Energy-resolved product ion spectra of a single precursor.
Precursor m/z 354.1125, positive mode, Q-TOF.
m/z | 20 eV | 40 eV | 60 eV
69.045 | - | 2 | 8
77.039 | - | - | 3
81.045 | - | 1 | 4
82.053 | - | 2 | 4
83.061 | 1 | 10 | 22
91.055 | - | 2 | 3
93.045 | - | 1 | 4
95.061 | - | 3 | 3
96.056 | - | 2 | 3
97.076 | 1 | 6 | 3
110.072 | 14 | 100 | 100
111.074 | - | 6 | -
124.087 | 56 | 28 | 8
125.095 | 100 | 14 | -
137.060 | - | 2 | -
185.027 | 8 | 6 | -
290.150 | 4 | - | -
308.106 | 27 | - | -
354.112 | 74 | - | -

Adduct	[M+H]+
Fragments	308.106 C14H18N3O3S+, 124.087 C6H10N3+, 110.072 C5H8N3+, 83.061 C4H7N2+
Formula	C15H19N3O5S
Smiles	CCN(c1cnn(C)c1)S(=O)(=O)c1cc(CC(=O)O)ccc1OC
